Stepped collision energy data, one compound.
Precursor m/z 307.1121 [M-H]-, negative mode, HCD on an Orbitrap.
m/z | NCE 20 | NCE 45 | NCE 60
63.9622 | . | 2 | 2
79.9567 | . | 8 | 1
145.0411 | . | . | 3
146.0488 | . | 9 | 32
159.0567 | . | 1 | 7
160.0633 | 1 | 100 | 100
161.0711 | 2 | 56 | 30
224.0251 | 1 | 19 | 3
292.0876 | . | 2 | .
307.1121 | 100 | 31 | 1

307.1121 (C15H19N2O3S-) dominates at low energy and 160.0633 (C9H8N2O-) at high energy.
{"fragments": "224.0251 C9H8N2O3S-; 161.0711 C9H9N2O-; 160.0633 C9H8N2O-; 146.0488 C8H6N2O-", "formula": "C15H20N2O3S", "smiles": "CN1C(=O)Cc2cc(NS(=O)(=O)C3CCCCC3)ccc21"}
